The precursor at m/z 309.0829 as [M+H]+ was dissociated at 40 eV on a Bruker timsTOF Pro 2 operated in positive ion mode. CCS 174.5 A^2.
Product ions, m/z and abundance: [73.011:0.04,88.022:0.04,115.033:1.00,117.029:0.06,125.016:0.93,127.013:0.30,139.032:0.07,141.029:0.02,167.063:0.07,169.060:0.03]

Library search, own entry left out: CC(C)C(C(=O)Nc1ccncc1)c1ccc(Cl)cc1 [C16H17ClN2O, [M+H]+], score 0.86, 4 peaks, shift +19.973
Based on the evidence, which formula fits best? C15H17ClN2OS
What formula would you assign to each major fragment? 167.063 C8H11N2S+, 125.016 C7H6Cl+, 115.033 C4H7N2S+
Key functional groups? amide; benzene ring; thiazole; aryl chloride
Proposed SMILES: Cc1csc(NC(=O)C(c2ccc(Cl)cc2)C(C)C)n1
